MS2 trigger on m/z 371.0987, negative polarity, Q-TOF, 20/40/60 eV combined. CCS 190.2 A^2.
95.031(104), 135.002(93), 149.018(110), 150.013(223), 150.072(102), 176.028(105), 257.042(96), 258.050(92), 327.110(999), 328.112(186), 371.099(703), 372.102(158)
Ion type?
[M-H]-
Candidate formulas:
C18H17FN4O2S (+0.9 ppm), C13H20F4N4S2 (-1.5 ppm), C15H21N2O7P (-7.2 ppm), C16H25N2O2PS2 (-9.5 ppm); 132 CHNOPSFCl formulas within 10 ppm
Which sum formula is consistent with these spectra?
C18H17FN4O2S
Assign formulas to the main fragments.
327.110 C17H16FN4S-, 150.013 C6H4N3S-, 149.018 C7H5N2S-
Precursor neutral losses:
CO2 (carbon dioxide) to 327.110
Can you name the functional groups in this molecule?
carboxylic acid, tertiary amine, benzene ring, piperazine, thiophene, pyrimidine, aryl fluoride
Structure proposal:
O=C(O)c1cc(F)ccc1CN1CCN(c2ncnc3sccc23)CC1
Can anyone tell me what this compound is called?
5-fluoro-2-[(4-{thieno[2,3-d]pyrimidin-4-yl}piperazin-1-yl)methyl]benzoic acid
